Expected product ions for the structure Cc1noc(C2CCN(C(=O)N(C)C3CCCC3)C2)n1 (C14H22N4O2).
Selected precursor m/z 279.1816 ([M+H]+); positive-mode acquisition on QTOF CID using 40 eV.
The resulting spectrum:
mz	Relative
69.070	0.92
80.050	0.09
81.034	0.14
83.024	0.15
96.044	0.10
98.097	0.07
108.082	0.07
125.071	0.19
126.092	1.00
137.071	0.16
154.097	0.07
180.077	0.68
